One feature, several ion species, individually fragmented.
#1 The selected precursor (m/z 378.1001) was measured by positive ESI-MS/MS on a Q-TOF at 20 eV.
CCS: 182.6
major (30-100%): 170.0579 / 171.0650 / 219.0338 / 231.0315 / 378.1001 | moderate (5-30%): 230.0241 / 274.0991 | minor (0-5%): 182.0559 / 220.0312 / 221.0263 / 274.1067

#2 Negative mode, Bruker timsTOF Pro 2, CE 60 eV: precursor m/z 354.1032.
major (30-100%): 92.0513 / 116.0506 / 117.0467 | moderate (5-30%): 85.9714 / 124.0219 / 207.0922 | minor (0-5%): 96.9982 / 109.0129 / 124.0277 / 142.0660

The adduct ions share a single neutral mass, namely 355.1109 from 378.1001 as [M+Na]+, 355.1105 from 354.1032 as [M-H]-.
Question: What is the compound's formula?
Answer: C17H17N5O2S
Question: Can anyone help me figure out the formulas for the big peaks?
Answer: from the [M-H]- precursor, 116.0506 C8H6N-; 92.0513 C6H6N-
Question: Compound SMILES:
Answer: CC(C(=O)Nc1ccccc1)S(=O)Cc1nnnn1-c1ccccc1
Question: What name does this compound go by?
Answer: N-phenyl-2-[(1-phenyl-1H-1,2,3,4-tetrazol-5-yl)methanesulfinyl]propanamide
